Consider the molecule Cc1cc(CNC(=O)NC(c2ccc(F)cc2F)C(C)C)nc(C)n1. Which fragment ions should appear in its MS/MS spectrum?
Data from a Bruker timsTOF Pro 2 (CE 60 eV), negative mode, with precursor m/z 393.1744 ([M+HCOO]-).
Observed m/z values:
abundant (above 30% of base peak) at m/z 93.0138 [C6H2F-]; 113.0204 [C6H3F2-]; 146.0586; 161.0827 [C8H9N4-]; 176.0874 [C11H11FN-].
less abundant (5-30%) at m/z 107.0600 [C6H7N2-]; 109.0771 [C6H9N2-]; 121.0769 [C7H9N2-]; 134.0686; 135.0589; 136.0864 [C7H10N3-].
low abundance (below 5%) at m/z 201.1139 [C11H13N4-].
Collision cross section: 196.0
